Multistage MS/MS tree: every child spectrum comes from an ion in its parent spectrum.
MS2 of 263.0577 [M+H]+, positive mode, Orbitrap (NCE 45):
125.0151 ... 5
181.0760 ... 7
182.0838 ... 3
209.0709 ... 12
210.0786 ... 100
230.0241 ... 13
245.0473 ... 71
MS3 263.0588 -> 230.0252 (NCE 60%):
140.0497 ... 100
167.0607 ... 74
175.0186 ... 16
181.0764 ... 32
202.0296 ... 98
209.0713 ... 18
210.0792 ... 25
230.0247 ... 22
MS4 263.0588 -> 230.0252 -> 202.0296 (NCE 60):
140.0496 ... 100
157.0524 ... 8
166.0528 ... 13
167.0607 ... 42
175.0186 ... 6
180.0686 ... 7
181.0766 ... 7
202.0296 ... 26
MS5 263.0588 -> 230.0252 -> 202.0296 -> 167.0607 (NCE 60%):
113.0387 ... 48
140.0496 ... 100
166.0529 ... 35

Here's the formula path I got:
C13H12ClN2O2+ -(CH5O)-> C12H7ClN2O+ -(CO)-> C11H7ClN2+ -(Cl)-> C11H7N2+
Question: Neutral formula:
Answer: C13H11ClN2O2
Question: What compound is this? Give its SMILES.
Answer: Clc1cccc(Nc2ncccc2C(=O)O)c1C
Question: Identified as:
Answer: Clonixin
